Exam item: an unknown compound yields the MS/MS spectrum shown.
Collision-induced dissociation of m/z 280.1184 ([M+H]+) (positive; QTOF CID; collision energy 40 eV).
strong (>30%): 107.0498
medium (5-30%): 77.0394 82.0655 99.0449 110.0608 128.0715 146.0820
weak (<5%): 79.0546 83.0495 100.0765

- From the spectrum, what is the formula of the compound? C14H17NO5
- What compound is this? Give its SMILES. O=C(Cc1ccc(O)cc1)N1CCC(O)(C(=O)O)CC1
